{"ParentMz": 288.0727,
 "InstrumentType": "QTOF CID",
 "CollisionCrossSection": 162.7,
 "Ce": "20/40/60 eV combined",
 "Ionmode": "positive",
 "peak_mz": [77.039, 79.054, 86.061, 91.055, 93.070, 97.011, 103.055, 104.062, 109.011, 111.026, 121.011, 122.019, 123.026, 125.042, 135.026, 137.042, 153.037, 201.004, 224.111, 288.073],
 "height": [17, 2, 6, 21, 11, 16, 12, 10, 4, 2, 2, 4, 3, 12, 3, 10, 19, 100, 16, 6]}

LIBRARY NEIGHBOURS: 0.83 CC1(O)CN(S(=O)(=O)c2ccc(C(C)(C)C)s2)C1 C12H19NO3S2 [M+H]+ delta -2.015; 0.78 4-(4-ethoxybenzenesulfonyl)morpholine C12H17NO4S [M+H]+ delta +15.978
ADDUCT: [M+H]+
CANDIDATE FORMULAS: C12H17NO3S2 (+1.5 ppm), C8H16F2N3O2PS (-5.1 ppm), C10H14N3O5P (-5.9 ppm), C10H6FN9O (-8.7 ppm), C12H9F4N3O (-9.6 ppm); 37 CHNOPSFCl formulas within 10 ppm
FORMULA: C12H17NO3S2
RDBE: 5
SMILES: CC1(c2ccc(S(=O)(=O)N3CCOCC3)s2)CC1
